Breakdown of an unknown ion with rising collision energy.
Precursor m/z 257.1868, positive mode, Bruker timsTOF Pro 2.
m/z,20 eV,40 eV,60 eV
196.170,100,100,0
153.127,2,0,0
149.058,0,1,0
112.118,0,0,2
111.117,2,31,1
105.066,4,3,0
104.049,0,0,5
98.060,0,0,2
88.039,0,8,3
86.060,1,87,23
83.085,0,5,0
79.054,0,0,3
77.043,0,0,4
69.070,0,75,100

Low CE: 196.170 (C12H22NO+) most intense. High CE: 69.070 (C5H9+) most intense.
ADDUCT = [M+H]+
FRAGMENTS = 196.170 C12H22NO+, 111.117 C8H15+, 86.060 C4H8NO+, 69.070 C5H9+
FORMULA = C13H24N2O3
SMILES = CC1(C)CCCCC1CC(=O)NCCOC(N)=O
